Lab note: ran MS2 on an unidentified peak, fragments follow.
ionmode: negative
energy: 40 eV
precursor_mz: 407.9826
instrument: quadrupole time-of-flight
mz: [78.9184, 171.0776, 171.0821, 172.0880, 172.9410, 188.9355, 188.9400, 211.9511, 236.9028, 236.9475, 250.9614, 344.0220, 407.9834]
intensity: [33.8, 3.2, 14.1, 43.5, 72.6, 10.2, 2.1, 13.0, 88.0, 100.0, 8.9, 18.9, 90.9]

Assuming [M-H]-, what neutral mass results? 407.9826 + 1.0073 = 408.9899 Da.
Allowing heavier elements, C16H13BrFN3O2S fits at +0.7 ppm (RDBE 11).
MS2 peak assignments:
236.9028 C6H3BrFO2S-, loss of C10H9N3
172.9410 C6H3BrF-, loss of C10H9N3O2S
172.0880 C10H10N3-, loss of C6H2BrFO2S
78.9184 Br-, loss of C16H12FN3O2S; bromide
In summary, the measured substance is Cc1cc(NS(=O)(=O)c2ccc(Br)c(F)c2)n(-c2ccccc2)n1, of composition C16H13BrFN3O2S.
